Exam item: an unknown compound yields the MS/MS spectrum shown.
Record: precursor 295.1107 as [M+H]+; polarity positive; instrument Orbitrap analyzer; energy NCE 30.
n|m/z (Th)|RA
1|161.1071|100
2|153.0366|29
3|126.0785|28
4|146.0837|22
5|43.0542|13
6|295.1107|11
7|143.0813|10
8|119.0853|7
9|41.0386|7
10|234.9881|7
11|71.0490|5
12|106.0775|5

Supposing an [M+H]+ ion, M works out to 295.1107 - 1.0073 = 294.1034 Da.
5 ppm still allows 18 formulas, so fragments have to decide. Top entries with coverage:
C14H18N2O3S -1.3 ppm, 97%
C15H11FN6 +1.7 ppm, 66%
C12H12F2N6O -2.2 ppm, 80%
C8H19N6O2PS +2.2 ppm, 97%
Fragment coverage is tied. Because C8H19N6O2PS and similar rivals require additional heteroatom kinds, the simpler C14H18N2O3S is chosen (-1.3 ppm; RDBE 7).
Identify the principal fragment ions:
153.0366 C8H9OS+, loss of C6H10N2O2
126.0785 C6H10N2O+, loss of C8H9O2S
106.0775 C8H10+, loss of C6H9N2O3S
43.0542 C3H7+, loss of C11H12N2O3S
41.0386 C3H5+, loss of C11H14N2O3S
Substructure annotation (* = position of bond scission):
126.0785 *Cc1noc(C(C)C)n1
106.0775 *c1ccc(C)c(C)c1
Correct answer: Cc1ccc(S(=O)(=O)Cc2noc(C(C)C)n2)cc1C with formula C14H18N2O3S
